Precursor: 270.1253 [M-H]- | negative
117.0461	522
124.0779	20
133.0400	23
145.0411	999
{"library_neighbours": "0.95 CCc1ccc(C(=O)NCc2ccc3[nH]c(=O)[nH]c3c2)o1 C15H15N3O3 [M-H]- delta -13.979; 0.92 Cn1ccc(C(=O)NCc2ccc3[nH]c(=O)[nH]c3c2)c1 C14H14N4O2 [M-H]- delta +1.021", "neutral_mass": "271.1321", "candidate_formulas": "C7H19ClFN7O (+0.8 ppm), C15H17N3O2 (+1.8 ppm), C7H21N5O4S (+4.2 ppm), C9H19F2N3O4 (-6.6 ppm), C8H22FN5S2 (+9.3 ppm); 19 CHNOPSFCl formulas within 10 ppm", "formula": "C15H17N3O2", "smiles": "O=C(NCc1ccc2[nH]c(=O)[nH]c2c1)C1CC=CCC1", "instrument": "Bruker timsTOF Pro 2", "collision_energy": "40 eV", "ccs": "175.9"}
